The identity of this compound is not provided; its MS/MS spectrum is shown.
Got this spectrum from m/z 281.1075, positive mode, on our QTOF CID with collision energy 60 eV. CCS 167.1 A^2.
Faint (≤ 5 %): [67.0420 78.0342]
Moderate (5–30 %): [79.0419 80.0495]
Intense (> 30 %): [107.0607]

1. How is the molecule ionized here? [M+H]+
2. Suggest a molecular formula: C12H16N4O2S
3. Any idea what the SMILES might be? c1ncccc1N(C)S(=O)(=O)c1cnn(C(C)C)c1
